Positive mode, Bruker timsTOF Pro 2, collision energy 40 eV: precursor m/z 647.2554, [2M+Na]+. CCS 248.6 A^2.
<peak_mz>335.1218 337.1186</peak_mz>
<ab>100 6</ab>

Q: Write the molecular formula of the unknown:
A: C12H22F2N2O3S
